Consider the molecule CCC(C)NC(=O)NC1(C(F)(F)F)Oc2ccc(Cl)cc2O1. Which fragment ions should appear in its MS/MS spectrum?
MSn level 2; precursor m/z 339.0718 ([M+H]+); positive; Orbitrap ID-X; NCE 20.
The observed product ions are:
major (30-100%): 240.003 [C8H6ClF3NO2+] | moderate (5-30%): 145.005; 126.994
